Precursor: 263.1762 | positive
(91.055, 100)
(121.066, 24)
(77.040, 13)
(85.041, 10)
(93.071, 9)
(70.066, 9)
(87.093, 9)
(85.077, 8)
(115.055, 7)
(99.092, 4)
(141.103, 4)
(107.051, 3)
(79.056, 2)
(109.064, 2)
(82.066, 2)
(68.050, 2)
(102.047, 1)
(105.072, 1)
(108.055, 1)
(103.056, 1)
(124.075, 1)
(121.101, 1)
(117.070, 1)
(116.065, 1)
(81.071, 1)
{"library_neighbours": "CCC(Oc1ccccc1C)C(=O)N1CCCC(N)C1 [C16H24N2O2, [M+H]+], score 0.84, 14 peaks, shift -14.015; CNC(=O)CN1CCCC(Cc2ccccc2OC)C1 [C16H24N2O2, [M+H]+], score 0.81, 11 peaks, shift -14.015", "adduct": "[M+H]+", "formula": "C15H22N2O2", "diagnostic_ions": "77.040 = phenyl, 70.066 = pyrrolinium (proline/pyrrolidine immonium)", "smiles": "CCC(Oc1cccc(C)c1)C(=O)N1CCC(N)C1", "instrument": "Bruker timsTOF Pro 2", "collision_energy": "60 eV", "ccs": "164.0"}
